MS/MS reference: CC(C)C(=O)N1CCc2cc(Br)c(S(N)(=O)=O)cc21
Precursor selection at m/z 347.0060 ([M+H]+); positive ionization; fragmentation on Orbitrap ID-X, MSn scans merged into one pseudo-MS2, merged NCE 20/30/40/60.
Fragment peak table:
m/z (Th)	Int.	annotation
284.028	100
135.068	93
134.060	82
117.057	50
213.986	45
195.976	35	C8H7BrN+
107.049	21
266.018	17	C12H13BrNO+
